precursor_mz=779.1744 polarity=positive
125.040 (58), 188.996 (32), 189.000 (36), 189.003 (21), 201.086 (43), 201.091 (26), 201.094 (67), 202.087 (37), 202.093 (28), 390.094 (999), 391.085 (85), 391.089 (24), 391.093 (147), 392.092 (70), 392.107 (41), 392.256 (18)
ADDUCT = [2M+H]+
FORMULA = C18H16FN3O4S
NAME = N-[5-(2,3-dihydro-1H-inden-5-yl)-1,3,4-oxadiazol-2-yl]-4-fluoro-3-methoxybenzene-1-sulfonamide
SMILES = COc1cc(S(=O)(=O)Nc2nnc(-c3ccc4c(c3)CCC4)o2)ccc1F
INSTRUMENT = Bruker timsTOF Pro 2
COLLISION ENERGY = 40 eV
